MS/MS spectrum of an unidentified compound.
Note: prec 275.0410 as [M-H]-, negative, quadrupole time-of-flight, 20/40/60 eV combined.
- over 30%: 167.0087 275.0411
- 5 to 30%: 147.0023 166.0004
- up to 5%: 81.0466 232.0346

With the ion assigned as [M-H]-, the free molecule has mass 275.0410 + 1.0073 = 276.0483.
formula_candidates=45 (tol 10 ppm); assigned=C12H9FN4OS; error=+0.6 ppm; rdbe=10
Observed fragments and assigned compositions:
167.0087 C7H4FN2S-, loss of C5H4N2O
166.0004 C7H3FN2S-, loss of C5H5N2O
147.0023 C7H3N2S-, loss of C5H5FN2O
Result: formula C12H9FN4OS, SMILES Cn1cc(C(=O)Nc2nc3ccc(F)cc3s2)cn1
